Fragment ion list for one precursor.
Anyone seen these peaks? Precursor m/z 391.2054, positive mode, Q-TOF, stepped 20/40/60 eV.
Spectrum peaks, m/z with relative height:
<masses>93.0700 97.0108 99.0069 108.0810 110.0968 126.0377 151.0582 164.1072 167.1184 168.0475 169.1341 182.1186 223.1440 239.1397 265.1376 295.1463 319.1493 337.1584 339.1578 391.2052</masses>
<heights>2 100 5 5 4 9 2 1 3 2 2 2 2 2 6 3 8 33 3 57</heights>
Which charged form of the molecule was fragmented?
[M+H]+
Calculate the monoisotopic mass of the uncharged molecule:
390.1977
Give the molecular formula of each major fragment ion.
337.1584 C17H25N2O3S+; 126.0377 C6H8NS+; 97.0108 C5H5S+
Which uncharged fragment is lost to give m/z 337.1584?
C4H6
Molecular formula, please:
C21H30N2O3S
Degree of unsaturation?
8
Connectivity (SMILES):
c1cc(CN(C(C)=O)C2CC23CCN(C(=O)CCOCC2CC2)CC3)cs1
